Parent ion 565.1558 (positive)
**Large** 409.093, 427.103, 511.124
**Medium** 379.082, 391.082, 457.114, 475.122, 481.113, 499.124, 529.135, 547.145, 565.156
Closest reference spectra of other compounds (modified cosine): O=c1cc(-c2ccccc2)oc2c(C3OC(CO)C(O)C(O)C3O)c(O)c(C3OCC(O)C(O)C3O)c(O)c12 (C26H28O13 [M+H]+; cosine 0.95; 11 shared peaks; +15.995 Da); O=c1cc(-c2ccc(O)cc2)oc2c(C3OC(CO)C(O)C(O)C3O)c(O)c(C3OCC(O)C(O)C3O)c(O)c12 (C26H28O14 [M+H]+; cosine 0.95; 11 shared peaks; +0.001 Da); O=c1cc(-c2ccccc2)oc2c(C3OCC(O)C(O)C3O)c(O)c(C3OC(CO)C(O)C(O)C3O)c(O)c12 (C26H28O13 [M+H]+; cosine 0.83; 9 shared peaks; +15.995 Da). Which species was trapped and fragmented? [M+H]+. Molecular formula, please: C26H28O14. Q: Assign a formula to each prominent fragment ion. 547.145 C26H27O13+, 529.135 C26H25O12+, 511.124 C26H23O11+, 499.124 C25H23O11+, 481.113 C25H21O10+, 427.103 C22H19O9+, 409.093 C22H17O8+, 379.082 C21H15O7+. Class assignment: Flavonoid glycosides. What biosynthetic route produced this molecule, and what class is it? Shikimates and Phenylpropanoids / Flavonoids / Flavones. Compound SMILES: O=c1cc(-c2ccc(O)cc2)oc2c(C3OCC(O)C(O)C3O)c(O)c(C3OC(CO)C(O)C(O)C3O)c(O)c12. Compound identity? Schaftoside. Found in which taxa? Passiflora incarnata, Vitex polygama, Vitex lucens, Viola philippica and others. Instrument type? Orbitrap ID-X. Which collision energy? NCE 20.
